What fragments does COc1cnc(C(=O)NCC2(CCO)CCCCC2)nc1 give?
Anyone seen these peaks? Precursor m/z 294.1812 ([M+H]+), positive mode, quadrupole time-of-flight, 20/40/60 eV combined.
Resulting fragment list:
pico 67.0546 intens. 43 [C5H7+]; pico 77.0392 intens. 24;
pico 79.0545 intens. 70 [C6H7+]; pico 81.0702 intens. 223 [C6H9+];
pico 82.0290 intens. 83; pico 95.0861 intens. 62 [C7H11+];
pico 109.0404 intens. 800 [C5H5N2O+]; pico 123.1177 intens. 31 [C9H15+];
pico 136.0512 intens. 54 [C6H6N3O+]; pico 137.0354 intens. 619 [C6H5N2O2+];
pico 140.1442 intens. 291 [C9H18N+]; pico 154.0619 intens. 298 [C6H8N3O2+];
pico 166.0619 intens. 148 [C7H8N3O2+]; pico 229.1336 intens. 28 [C14H17N2O+];
pico 276.1709 intens. 228 [C15H22N3O2+]; pico 294.1817 intens. 999 [C15H24N3O3+]
Collision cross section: 168.3
